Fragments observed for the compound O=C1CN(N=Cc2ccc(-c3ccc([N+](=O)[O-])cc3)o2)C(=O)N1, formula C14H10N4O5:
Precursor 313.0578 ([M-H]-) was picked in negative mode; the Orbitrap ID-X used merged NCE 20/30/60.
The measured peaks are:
313.0570:48 270.0513:17 245.0572:53 228.0409:25 214.0505:9 200.0346:21 155.0259:37 41.9981:100
